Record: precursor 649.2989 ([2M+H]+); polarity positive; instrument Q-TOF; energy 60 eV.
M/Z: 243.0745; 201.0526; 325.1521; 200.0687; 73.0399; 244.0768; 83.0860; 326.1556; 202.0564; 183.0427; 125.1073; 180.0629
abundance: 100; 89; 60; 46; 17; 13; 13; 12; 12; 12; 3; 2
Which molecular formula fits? C17H19F3N2O. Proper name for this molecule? 1-cyclohexyl-3-{3-[3-(trifluoromethyl)phenyl]prop-2-yn-1-yl}urea. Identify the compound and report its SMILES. O=C(NCC#Cc1cccc(C(F)(F)F)c1)NC1CCCCC1.
